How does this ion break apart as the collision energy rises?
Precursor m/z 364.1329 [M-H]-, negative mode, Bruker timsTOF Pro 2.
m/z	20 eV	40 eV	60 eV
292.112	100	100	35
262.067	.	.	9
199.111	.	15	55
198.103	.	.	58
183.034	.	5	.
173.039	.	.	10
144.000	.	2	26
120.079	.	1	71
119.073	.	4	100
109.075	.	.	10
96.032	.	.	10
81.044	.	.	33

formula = C17H23N3O4S
smiles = CCn1cc(S(=O)(=O)N(CCC(=O)O)c2cc(C)cc(C)c2)nc1C
name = 3-[N-(3,5-dimethylphenyl)-1-ethyl-2-methyl-1H-imidazole-4-sulfonamido]propanoic acid
